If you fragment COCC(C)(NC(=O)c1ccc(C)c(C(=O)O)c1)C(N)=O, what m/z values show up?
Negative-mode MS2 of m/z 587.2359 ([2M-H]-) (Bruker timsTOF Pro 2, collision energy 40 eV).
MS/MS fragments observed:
mz=293.1148 int=999 [C14H17N2O5-]
mz=249.1249 int=432 [C13H17N2O3-]
mz=174.0926 int=96 [C11H12NO-]
mz=231.1137 int=26 [C13H15N2O2-]
